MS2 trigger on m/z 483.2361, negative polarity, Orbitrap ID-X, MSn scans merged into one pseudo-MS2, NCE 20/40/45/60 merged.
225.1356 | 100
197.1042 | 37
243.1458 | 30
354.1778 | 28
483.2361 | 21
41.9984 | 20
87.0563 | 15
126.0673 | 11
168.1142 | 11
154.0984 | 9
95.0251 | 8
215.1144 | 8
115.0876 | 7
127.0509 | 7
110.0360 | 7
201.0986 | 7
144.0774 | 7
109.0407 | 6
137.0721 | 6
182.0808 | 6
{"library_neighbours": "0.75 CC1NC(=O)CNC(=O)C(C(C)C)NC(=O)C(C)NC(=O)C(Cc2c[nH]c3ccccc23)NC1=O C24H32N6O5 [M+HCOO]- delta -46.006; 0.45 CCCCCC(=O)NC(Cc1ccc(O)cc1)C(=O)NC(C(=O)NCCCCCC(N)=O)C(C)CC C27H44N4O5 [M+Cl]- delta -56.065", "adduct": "[M-H]-", "neutral_mass": "484.2434", "formula": "C24H32N6O5", "fragments": "354.1778 C15H24N5O5-; 41.9984 CNO-", "diagnostic_ions": "41.9984 = cyanate", "rdbe": "12", "class": "Organic acids and derivatives / Carboxylic acids and derivatives", "np_class": "Amino acids and Peptides > Oligopeptides > Cyclic peptides", "name": "Segetalin b", "smiles": "C1(=O)NC(Cc2c[nH]c3ccccc23)C(=O)NC(C)C(=O)NCC(=O)NC(C(C)C)C(=O)NC1C", "main_family": "Caryophyllaceae"}
